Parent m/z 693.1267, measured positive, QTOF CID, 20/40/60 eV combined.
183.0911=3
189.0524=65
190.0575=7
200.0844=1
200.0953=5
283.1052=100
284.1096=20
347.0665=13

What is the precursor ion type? [2M+H]+
Empirical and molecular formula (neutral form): C14H13F3N2O3S
Molecule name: 5-methyl-2-{[4-(2,2,2-trifluoroethoxy)phenyl]methanesulfonyl}pyrimidine
Please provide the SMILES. Cc1cnc(S(=O)(=O)Cc2ccc(OCC(F)(F)F)cc2)nc1
